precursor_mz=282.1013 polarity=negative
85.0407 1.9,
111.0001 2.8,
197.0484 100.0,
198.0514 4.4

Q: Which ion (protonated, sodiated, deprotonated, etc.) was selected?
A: [M-H]-
Q: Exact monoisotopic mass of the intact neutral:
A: 283.1088
Q: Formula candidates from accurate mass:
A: C13H18ClN3O2 (-0.6 ppm), C9H16F3N5S (+2.6 ppm), C11H22FNO2S2 (+3.5 ppm), C10H18FNO7 (+6.5 ppm), C14H21NOS2 (+7.5 ppm); 21 CHNOPSFCl formulas within 10 ppm
Q: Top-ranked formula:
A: C13H18ClN3O2
Q: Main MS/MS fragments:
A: 197.0484 C9H10ClN2O-
Q: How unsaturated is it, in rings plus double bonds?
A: 6
Q: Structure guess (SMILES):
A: CC(C)NC(=O)NCCNC(=O)c1ccc(Cl)cc1
Q: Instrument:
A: Bruker timsTOF Pro 2
Q: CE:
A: 20 eV
Q: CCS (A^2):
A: 180.2
